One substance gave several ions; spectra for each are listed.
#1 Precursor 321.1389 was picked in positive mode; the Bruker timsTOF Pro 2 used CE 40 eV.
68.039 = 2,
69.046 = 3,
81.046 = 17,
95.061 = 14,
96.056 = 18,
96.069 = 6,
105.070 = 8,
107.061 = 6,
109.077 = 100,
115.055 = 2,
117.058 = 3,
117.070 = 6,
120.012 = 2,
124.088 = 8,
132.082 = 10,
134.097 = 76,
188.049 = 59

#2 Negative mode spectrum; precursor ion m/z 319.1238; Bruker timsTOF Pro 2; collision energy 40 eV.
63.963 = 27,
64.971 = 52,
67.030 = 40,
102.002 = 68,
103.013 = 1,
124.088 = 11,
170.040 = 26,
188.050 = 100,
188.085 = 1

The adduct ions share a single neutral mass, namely 320.1316 from 321.1389 as [M+H]+, 320.1311 from 319.1238 as [M-H]-.
{"formula": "C15H20N4O2S", "fragments": "from the [M+H]+ precursor, 134.097 C9H12N+, 132.082 C9H10N+, 109.077 C6H9N2+, 95.061 C5H7N2+, 81.046 C4H5N2+", "smiles": "O=S(=O)(NCCCn1cccn1)N1CCc2ccccc2C1", "name": "N-[3-(1H-pyrazol-1-yl)propyl]-1,2,3,4-tetrahydroisoquinoline-2-sulfonamide"}
